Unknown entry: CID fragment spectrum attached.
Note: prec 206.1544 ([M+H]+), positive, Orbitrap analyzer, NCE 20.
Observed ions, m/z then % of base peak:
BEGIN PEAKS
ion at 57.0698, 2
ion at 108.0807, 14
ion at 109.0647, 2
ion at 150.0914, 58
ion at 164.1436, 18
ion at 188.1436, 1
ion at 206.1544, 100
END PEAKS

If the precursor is [M+H]+, then M = 206.1544 - 1.0073 = 205.1471 Da.
5 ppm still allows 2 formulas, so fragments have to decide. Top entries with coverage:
C13H19NO +2.2 ppm, 100%
C10H20FNO2 -3.3 ppm, 2%
Since C13H19NO explains more fragment intensity than any rival, it was chosen (+2.2 ppm, RDBE 5).
Working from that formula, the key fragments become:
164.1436 C11H18N+, loss of ketene (C2H2O)
150.0914 C9H12NO+, loss of butene (C4H8)
108.0807 C7H10N+, loss of C6H10O
Candidate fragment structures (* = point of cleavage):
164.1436 *Nc1ccc(CCCC)cc1C
150.0914 *c1ccc(NC(C)=O)c(C)c1
108.0807 *Nc1ccc(*)cc1C
Assigned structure CCCCc1ccc(NC(C)=O)c(C)c1; molecular formula C13H19NO.
